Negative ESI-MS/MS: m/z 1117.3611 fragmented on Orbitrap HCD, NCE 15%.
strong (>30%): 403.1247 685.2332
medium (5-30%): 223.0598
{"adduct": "[M+HCOO]-", "formula": "C48H64O27", "smiles": "CC=C1C(OC2OC(CO)C(O)C(O)C2O)OC=C(C(=O)OC)C1CC(=O)OCC1OC(OCCc2ccc(O)cc2)C(OC(=O)CC2C(C(=O)OC)=COC(OC3OC(CO)C(O)C(O)C3O)C2=CC)C(O)C1O", "name": "Oleonuezhenide", "main_family": "Oleaceae"}
